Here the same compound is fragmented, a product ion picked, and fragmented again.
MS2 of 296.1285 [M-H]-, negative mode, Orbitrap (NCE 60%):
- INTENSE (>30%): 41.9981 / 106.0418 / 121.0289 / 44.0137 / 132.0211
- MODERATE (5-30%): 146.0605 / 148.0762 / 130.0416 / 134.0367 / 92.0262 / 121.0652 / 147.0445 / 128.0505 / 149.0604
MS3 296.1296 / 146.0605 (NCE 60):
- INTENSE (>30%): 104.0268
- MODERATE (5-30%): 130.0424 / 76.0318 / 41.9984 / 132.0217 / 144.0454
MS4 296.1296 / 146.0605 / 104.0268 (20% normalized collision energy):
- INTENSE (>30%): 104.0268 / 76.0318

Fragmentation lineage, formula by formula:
C18H18NO3-, minus C9H10O2 gives C9H8NO-, minus C2H4N gives C7H4O-
{"formula": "C18H19NO3", "smiles": "COc1cccc(CC(=O)NC2c3ccccc3CC2O)c1"}
